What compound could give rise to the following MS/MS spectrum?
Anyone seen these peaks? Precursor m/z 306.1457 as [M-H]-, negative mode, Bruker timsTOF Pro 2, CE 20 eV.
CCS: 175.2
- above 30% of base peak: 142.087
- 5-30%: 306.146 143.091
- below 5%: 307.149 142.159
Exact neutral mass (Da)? 307.1532. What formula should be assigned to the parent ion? C15H20N3O4-. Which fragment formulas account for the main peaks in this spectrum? 142.087 C7H12NO2-. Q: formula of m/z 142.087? C7H12NO2-. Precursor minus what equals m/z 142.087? C8H8N2O2. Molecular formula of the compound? C15H21N3O4. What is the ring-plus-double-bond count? 7. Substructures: carboxylic acid, urea, piperidine. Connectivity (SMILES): O=C(O)CC1CCCN(C(=O)NCc2cc(C3CC3)no2)C1. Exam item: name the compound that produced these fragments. 2-(1-{[(3-cyclopropyl-1,2-oxazol-5-yl)methyl]carbamoyl}piperidin-3-yl)acetic acid.
